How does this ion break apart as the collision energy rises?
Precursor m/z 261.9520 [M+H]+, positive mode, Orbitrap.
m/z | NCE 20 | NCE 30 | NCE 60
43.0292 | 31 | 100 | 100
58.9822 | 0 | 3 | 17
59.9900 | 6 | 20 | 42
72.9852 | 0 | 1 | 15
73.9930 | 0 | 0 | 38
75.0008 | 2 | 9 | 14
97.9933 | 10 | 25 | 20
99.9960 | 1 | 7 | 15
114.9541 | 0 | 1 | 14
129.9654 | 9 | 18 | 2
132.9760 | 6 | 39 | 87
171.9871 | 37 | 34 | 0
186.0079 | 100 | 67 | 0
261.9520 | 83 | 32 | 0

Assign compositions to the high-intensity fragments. 132.9760 C2H3N3S2+, 129.9654 C3H2N2S2+, 114.9541 C3HNS2+, 99.9960 C2H2N3S+, 97.9933 C3H2N2S+. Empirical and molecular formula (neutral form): C5H3N5O2S3. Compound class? Organosulfur compounds > Thioethers > Aryl thioethers. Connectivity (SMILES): Nc1nnc(Sc2ncc([N+](=O)[O-])s2)s1.
